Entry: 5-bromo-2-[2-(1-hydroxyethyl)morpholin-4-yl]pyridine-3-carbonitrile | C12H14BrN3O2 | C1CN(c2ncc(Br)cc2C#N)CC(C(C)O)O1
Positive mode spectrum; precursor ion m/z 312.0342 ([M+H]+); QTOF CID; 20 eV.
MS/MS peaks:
strong (>30%): 223.9826 [C8H7BrN3+] 294.0249 [C12H13BrN3O+]
medium (5-30%): 249.9984 [C10H9BrN3+] 312.0350 [C12H15BrN3O2+]
weak (<5%): 235.9822 [C9H7BrN3+] 237.9981 [C9H9BrN3+] 276.0153 [C12H11BrN3+] 276.9982 [C12H10BrN2O+]
